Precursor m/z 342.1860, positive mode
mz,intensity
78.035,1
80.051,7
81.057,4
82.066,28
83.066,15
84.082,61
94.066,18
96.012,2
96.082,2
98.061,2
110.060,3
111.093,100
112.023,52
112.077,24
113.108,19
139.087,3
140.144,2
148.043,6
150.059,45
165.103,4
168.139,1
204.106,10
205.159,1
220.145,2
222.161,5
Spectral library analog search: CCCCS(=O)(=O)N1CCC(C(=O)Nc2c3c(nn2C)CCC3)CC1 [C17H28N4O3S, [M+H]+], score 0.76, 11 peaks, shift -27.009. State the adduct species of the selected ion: [M+H]+. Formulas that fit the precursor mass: C16H27N3O3S (+4.1 ppm), C11H25F2N7OS (-6.5 ppm), C9H24FN9O2S (+8.7 ppm); 37 CHNOPSFCl formulas within 10 ppm. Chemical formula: C16H27N3O3S. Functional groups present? sulfonamide, piperidine. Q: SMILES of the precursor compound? CCCCS(=O)(=O)N1CCC(c2nc(C3CCCC3)no2)CC1. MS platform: Bruker timsTOF Pro 2. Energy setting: 40 eV. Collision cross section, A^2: 179.1.
